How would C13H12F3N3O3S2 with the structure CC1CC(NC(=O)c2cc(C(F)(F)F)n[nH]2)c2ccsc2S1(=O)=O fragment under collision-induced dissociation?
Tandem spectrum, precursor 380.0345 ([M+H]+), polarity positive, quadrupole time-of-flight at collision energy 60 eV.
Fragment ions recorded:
(135.027,100) (163.012,72) (91.054,30) (139.975,25) (97.011,24)
(143.005,21) (87.004,9) (115.000,9) (103.055,8) (137.022,6)
(121.011,6) (104.061,5) (122.019,4) (156.979,4) (85.011,3)
(128.984,2)
CCS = 178.1
